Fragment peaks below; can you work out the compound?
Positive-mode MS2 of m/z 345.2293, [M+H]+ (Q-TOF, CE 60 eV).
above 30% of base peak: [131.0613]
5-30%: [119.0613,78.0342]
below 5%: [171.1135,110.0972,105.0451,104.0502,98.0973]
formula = C19H28N4O2
name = tert-butyl N-{[1-({imidazo[1,2-a]pyridin-3-yl}methyl)piperidin-3-yl]methyl}carbamate
smiles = CC(C)(C)OC(=O)NCC1CCCN(Cc2cnc3ccccn23)C1
